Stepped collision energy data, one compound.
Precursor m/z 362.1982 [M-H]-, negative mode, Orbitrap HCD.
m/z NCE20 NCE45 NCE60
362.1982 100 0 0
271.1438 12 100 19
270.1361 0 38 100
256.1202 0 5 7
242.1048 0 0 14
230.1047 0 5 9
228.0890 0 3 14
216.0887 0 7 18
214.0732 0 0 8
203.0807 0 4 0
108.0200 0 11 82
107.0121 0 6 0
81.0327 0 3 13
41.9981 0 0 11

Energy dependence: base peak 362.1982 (C21H24N5O-) at low CE -> 270.1361 (C14H16N5O-) at high CE.
1. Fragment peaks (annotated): 271.1438 C14H17N5O-; 270.1361 C14H16N5O-; 242.1048 C12H12N5O-; 228.0890 C11H10N5O-; 216.0887 C10H10N5O-; 108.0200 C4H2N3O-; 81.0327 C3H3N3-; 41.9981 CNO-
2. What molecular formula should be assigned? C21H25N5O
3. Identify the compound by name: N-(1-benzyl-1H-pyrazol-4-yl)-3-cyclohexyl-1-methyl-1H-pyrazole-4-carboxamide
4. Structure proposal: Cn1cc(C(=O)Nc2cnn(Cc3ccccc3)c2)c(C2CCCCC2)n1
